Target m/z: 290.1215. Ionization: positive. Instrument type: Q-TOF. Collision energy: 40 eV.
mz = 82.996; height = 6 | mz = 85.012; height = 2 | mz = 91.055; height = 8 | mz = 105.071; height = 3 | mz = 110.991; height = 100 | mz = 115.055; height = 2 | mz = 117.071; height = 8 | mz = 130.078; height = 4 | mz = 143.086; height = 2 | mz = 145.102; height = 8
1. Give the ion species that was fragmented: [M+H]+
2. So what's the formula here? C16H19NO2S
3. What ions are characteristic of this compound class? 91.055 = benzyl/tropylium
4. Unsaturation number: 8
5. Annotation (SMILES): CC(CO)(CNC(=O)c1ccsc1)Cc1ccccc1
